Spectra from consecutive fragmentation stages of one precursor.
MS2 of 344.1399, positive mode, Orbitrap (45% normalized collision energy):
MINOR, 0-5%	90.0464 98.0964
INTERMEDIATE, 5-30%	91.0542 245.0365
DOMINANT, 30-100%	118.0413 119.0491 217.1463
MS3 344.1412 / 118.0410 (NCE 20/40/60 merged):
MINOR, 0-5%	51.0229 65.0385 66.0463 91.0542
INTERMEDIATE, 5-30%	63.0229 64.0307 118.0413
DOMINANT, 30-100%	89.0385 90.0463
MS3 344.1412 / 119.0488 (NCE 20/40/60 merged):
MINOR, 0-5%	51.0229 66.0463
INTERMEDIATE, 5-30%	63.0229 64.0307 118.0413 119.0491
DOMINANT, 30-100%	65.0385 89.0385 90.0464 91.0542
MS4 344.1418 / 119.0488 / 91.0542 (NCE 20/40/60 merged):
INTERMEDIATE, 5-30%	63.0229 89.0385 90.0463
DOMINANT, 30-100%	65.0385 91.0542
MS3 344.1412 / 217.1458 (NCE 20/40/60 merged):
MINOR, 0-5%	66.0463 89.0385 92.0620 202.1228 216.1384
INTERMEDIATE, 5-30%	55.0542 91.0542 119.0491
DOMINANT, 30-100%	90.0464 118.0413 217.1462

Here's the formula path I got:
C20H23ClNO2+, minus C12H16ClNO gives C8H7O+, minus CO gives C7H7+
C20H23ClNO2+, minus C6H4ClO gives C14H19NO+
Question: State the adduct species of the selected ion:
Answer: [M+H]+
Question: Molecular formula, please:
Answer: C20H22ClNO2
Question: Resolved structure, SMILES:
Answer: CC1CCCCN1C(=O)c1cccc(COc2ccccc2Cl)c1
